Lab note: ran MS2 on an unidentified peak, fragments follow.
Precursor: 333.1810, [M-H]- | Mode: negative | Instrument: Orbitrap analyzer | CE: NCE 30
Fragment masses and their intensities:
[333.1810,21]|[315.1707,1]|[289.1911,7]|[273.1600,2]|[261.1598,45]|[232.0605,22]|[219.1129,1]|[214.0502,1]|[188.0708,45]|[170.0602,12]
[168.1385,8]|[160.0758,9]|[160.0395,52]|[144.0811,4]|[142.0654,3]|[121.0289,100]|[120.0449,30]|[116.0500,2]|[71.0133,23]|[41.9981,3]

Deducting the [M-H]- adduct from the precursor gives 333.1810 + 1.0073 = 334.1883 Da.
The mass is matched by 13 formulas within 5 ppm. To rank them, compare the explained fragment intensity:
C18H26N2O4 -2.9 ppm, 99%
C11H26N8O2S -5.0 ppm, 65%
C12H27N6O3P +0.2 ppm, 57%
C11H23FN8O3 +1.7 ppm, 57%
Fragments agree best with C18H26N2O4, which has 7 rings plus double bonds and a -2.9 ppm error.
Assigned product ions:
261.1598 C15H21N2O2-, loss of C3H4O2
232.0605 C12H10NO4-, loss of C6H15N
188.0708 C11H10NO2-, loss of C7H15NO2
170.0602 C11H8NO-, loss of C7H17NO3
160.0395 C9H6NO2-, loss of C9H19NO2
120.0449 C7H6NO-, loss of C11H19NO3
71.0133 C3H3O2-, loss of C15H22N2O2
These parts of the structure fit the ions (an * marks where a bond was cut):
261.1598 *C(NC(=O)c1ccccc1)C(=O)N(CCC)CCC
232.0605 *C(=O)C(CCC(=O)O)NC(=O)c1ccccc1
160.0395 *C(=O)C(*)NC(=O)c1ccccc1
120.0449 *NC(=O)c1ccccc1
Conclusion: proglumide, C18H26N2O4, OC(=O)CCC(NC(=O)c1ccccc1)C(=O)N(CCC)CCC.
